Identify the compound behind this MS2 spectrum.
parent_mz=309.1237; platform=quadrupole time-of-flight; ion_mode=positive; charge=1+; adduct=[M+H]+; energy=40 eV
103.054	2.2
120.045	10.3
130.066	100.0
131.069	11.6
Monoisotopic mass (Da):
308.1161
Which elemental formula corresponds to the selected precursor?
C18H17N2O3+
Major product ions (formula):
130.066 C9H8N+; 120.045 C7H6NO+
Fragment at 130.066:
C9H8N+
The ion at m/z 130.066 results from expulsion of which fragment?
C9H9NO3
Are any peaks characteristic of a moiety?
130.066 = indolylmethyl (quinolinium)
What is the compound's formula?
C18H16N2O3
Ring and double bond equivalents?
12
Can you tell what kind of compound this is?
Benzenoids > Benzene and substituted derivatives
Q: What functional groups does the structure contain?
ester, amide, methoxy, benzene ring, indole
Molecular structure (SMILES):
COC(=O)c1ccccc1NC(=O)Cc1c[nH]c2ccccc12
